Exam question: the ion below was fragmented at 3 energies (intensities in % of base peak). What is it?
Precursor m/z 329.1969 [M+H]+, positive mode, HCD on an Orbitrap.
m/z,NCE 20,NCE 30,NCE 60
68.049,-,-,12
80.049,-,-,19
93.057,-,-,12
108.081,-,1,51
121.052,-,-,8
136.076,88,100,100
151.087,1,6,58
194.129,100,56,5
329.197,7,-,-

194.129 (C10H16N3O+) is most intense at low collision energy but is overtaken by 136.076 (C8H10NO+) at high collision energy.
1. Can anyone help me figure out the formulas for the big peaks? 194.129 C10H16N3O+, 151.087 C8H11N2O+, 136.076 C8H10NO+, 108.081 C7H10N+, 93.057 C6H7N+, 80.049 C5H6N+, 68.049 C4H6N+
2. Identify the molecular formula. C18H24N4O2
3. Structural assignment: COc1ccnc(N2CCN(C(=O)c3cc[nH]c3C(C)C)CC2)c1
